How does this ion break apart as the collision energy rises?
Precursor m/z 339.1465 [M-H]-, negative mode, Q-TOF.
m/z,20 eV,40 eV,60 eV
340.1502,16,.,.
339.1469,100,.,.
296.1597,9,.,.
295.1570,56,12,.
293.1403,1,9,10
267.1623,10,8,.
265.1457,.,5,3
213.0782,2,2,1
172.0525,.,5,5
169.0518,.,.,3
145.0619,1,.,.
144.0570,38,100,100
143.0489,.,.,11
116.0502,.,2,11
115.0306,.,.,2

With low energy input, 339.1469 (C18H19N4O3-) is the prominent product ion; with high energy input, 144.0570 (C8H6N3-) is.
Write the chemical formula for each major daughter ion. 295.1570 C17H19N4O-, 144.0570 C8H6N3-. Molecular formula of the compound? C18H20N4O3. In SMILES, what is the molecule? O=C(O)C1CC2CCCCC2N1C(=O)c1ccc(-c2ncn[nH]2)cc1. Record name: 1-[4-(1H-1,2,4-triazol-5-yl)benzoyl]-octahydro-1H-indole-2-carboxylic acid.
